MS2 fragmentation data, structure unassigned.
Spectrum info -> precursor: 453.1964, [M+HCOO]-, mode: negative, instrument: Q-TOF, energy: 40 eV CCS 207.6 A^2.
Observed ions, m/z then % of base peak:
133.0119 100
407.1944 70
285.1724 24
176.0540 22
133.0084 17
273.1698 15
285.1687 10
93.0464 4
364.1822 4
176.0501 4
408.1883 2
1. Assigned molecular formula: C23H28N4OS
2. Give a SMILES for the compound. CC(NC(=O)NCCC1CCN(c2ccncc2)CC1)c1cc2ccccc2s1
